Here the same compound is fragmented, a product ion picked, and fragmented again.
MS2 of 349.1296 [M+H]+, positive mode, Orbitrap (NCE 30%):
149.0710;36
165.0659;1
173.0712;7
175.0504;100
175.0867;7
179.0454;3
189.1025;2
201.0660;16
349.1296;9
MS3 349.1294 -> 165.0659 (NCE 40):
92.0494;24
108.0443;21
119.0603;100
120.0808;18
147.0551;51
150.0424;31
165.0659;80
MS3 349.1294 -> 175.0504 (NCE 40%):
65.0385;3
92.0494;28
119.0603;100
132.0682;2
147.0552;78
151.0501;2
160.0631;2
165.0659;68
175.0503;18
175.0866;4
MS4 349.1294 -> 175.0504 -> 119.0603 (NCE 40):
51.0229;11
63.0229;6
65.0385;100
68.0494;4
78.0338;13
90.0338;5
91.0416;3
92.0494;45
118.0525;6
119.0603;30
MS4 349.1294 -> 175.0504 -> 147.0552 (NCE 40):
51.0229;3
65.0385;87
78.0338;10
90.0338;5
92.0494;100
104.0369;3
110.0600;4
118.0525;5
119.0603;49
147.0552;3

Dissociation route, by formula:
C19H17N4O3+ -(C10H10N2O)-> C9H7N2O2+ -(C2O2)-> C7H7N2+
C19H17N4O3+ -(C10H10N2O)-> C9H7N2O2+ -(CO)-> C8H7N2O+
What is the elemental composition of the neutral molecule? C19H16N4O3
Any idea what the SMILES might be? Cc1ccc(NC(=O)c2ccc3[nH]c(=O)n(C)c3c2)cc1-c1ncco1
